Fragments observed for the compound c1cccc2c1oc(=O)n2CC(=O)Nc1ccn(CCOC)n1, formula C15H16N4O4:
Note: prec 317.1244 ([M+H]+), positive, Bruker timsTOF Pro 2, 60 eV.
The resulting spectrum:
77.0396	100.0 C6H5+
96.0561	2.9 C4H6N3+
104.0500	5.8 C7H6N+
148.0398	7.2 C8H6NO2+
